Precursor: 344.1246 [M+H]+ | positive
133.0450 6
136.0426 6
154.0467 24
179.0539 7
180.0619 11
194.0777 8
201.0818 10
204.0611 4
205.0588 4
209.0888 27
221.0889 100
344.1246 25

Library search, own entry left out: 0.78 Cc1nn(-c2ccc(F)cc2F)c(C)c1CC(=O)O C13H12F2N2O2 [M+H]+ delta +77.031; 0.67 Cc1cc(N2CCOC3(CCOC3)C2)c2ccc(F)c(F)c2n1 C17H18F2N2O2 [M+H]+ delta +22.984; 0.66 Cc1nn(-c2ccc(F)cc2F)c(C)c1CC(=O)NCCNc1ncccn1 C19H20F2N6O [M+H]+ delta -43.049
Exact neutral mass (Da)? 343.1166
Which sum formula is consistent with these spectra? C15H19F2N3O2S
Resolved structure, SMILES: Cc1nn(-c2ccc(F)cc2F)c(C)c1CNCCS(C)(=O)=O
Which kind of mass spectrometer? Bruker timsTOF Pro 2
Energy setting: 20/40/60 eV combined
Collision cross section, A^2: 170.4
